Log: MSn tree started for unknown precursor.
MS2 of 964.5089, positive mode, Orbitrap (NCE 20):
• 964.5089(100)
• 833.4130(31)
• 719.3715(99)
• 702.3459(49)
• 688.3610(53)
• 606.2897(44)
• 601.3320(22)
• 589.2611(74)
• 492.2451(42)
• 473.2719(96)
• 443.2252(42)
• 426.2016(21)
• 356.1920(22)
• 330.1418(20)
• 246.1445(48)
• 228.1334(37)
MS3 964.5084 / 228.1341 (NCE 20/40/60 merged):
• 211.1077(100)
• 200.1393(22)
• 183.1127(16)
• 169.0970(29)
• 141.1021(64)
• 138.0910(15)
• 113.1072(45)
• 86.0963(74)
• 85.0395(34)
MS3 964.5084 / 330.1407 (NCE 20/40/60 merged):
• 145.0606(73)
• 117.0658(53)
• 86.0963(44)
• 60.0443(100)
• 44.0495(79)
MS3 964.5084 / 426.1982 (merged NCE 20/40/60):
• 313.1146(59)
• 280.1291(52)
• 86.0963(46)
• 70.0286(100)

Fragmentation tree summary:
C43H70N11O14+, minus C33H52N8O11 gives C10H18N3O3+
What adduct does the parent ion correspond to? [M+H]+. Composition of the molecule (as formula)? C43H69N11O14. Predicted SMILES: CC(C)CC(NC(=O)C(CC(N)=O)NC(=O)C(CC(C)C)NC(=O)C(CC(N)=O)NC(=O)C(C)NC(=O)CNC(=O)C(CO)NC(=O)C(CC(C)C)NC(=O)C(N)Cc1ccc(O)cc1)C(=O)O. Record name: Carcinoembryonic Antigen CEA.
